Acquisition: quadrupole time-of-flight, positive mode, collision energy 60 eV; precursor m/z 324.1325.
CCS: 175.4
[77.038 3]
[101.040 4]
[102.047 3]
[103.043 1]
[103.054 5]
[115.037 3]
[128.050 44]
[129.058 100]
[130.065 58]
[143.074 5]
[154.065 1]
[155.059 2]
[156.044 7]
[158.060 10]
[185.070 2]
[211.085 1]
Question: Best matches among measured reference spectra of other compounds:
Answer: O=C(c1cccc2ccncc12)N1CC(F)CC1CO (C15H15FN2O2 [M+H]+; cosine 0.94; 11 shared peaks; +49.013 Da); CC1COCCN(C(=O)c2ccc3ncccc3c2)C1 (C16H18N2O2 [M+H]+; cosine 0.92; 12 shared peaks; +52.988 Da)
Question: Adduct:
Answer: [M+H]+
Question: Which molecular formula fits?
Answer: C16H16F3N3O
Question: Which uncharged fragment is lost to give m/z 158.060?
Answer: C6H9F3N2
Question: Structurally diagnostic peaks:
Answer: 77.038 = phenyl
Question: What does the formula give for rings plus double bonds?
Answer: 9
Question: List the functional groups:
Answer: amide; primary amine; benzene ring; pyridine; piperidine; trifluoromethyl
Question: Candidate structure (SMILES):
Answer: N1(C(=O)c2ccc3ncccc3c2)CC(N)CCC1C(F)(F)F
Question: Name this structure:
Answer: 1-(quinoline-6-carbonyl)-6-(trifluoromethyl)piperidin-3-amine
